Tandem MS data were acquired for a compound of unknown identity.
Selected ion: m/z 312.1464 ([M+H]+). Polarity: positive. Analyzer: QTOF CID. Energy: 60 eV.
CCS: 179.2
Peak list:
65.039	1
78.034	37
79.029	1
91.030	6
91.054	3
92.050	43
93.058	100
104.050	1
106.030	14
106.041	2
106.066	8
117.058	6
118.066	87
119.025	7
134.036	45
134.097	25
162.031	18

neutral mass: 311.1382
formula: C16H17N5O2
rdbe: 11
smiles: CCCC(NC(=O)c1ccc2n[nH]c(=O)n2c1)c1ccccn1
name: 3-oxo-N-[1-(pyridin-2-yl)butyl]-2H,3H-[1,2,4]triazolo[4,3-a]pyridine-6-carboxamide
